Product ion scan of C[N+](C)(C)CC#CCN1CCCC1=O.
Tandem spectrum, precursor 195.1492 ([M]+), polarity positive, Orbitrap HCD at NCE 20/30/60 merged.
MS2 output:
strong (>30%): 136.0756
medium (5-30%): 69.0333 80.0493 81.0697 91.0541 93.0571 108.0807 195.1495
